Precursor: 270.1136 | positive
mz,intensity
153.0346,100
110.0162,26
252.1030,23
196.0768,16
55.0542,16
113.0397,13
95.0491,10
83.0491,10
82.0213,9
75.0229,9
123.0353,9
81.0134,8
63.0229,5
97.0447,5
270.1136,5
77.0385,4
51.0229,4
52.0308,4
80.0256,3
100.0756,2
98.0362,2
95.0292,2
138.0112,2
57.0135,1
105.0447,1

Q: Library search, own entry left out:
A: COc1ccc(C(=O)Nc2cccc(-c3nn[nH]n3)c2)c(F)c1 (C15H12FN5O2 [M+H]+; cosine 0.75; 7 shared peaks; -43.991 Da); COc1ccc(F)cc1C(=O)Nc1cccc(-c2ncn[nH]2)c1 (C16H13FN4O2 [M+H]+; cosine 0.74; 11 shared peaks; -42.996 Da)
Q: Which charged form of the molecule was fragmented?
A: [M+H]+
Q: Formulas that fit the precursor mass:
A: C13H16FNO4 (0.0 ppm), C8H17ClFN5O2 (+3.1 ppm), C10H17F2NO5 (-4.3 ppm), C7H20N5O2PS (-4.5 ppm); 10 CHNOPSFCl formulas within 5 ppm
Q: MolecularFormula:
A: C13H16FNO4
Q: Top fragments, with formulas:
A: 252.1030 C13H15FNO3+, 196.0768 C10H11FNO2+, 153.0346 C8H6FO2+, 113.0397 C6H6FO+, 110.0162 C6H3FO+, 83.0491 C5H7O+, 82.0213 C5H3F+, 55.0542 C4H7+
Q: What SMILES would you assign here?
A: COc1ccc(C(=O)NC(C)C(C)C(=O)O)c(F)c1
Q: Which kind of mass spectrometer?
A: Orbitrap ID-X, MSn scans merged into one pseudo-MS2
Q: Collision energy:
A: merged NCE 15/20/40/60
